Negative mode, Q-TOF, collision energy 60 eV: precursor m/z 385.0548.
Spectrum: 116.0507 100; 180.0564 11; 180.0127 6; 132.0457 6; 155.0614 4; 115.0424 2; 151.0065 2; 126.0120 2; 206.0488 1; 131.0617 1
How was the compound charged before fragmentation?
[M-H]-
Give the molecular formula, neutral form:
C18H15ClN4O2S
Structure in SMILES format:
Cc1cc(NS(=O)(=O)c2cccc(CC#N)c2)n(-c2ccc(Cl)cc2)n1
